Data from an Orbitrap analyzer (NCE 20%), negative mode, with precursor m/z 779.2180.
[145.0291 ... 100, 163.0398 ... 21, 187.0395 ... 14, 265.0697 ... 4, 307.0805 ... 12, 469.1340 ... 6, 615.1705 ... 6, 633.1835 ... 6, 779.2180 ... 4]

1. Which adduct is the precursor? [M-H]-
2. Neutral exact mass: 780.2265
3. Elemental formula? C39H40O17
4. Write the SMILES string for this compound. O=C(C=Cc1ccc(O)cc1)OCC1OC(OC2(CO)OC(CO)C(OC(=O)C=Cc3ccc(O)cc3)C2O)C(OC(=O)C=Cc2ccc(O)cc2)C(O)C1O
5. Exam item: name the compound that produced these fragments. Myricadenin A
